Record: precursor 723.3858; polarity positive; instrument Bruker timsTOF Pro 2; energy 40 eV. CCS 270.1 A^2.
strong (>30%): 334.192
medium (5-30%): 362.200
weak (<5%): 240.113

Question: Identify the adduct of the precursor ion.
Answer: [2M+H]+
Question: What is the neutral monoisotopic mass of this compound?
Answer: 361.1903
Question: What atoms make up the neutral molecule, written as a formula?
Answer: C21H23N5O
Question: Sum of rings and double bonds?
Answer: 13
Question: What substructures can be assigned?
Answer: amide; benzene ring; imidazole; alkyne
Question: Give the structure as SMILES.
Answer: C#CCCC1(CCC(=O)Nc2ccc(-c3ncc4n3CCCC4)cc2)N=N1
Question: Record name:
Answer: 3-[3-(but-3-yn-1-yl)-3H-diazirin-3-yl]-N-(4-{5H,6H,7H,8H-imidazo[1,5-a]pyridin-3-yl}phenyl)propanamide
